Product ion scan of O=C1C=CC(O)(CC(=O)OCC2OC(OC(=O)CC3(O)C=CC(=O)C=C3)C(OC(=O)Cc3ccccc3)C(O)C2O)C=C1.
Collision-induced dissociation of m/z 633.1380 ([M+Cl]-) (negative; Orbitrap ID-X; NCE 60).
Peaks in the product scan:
59.0134 : 11% = C2H3O2-, 91.0549 : 9% = C7H7-, 95.0498 : 7% = C6H7O-, 108.0213 : 100% = C6H4O2-, 117.0343 : 11% = C8H5O-, 121.0291 : 14% = C7H5O2-, 123.0448 : 32% = C7H7O2-, 131.0500 : 7% = C9H7O-, 149.0241 : 37% = C8H5O3-, 159.0449 : 13% = C10H7O2-
